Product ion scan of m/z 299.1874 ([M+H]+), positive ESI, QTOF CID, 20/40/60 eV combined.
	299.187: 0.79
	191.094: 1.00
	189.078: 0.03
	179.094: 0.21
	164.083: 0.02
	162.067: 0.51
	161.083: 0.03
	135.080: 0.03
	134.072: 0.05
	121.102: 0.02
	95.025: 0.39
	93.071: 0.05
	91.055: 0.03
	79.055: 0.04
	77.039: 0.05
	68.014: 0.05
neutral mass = 298.1794
formula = C17H22N4O
fragments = 191.094 C9H11N4O+; 189.078 C9H9N4O+; 179.094 C8H11N4O+; 162.067 C8H8N3O+; 134.072 C7H8N3+; 93.071 C7H9+; 79.055 C6H7+; 77.039 C6H5+
smiles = c1(C2CC2)ncc(C(=O)N2CC3(CCC3)C2C2CC2)c(N)n1
